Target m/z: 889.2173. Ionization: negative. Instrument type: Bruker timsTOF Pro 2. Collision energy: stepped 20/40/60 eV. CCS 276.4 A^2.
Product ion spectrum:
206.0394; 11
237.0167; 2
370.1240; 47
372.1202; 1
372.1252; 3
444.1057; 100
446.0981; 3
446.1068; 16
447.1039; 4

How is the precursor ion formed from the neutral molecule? [2M-H]-
Empirical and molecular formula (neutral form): C21H23N3O4S2
Resolved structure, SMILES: COc1ccc(CCNC(=O)CSc2nc3sc4c(c3c(=O)[nH]2)CCC4)cc1OC
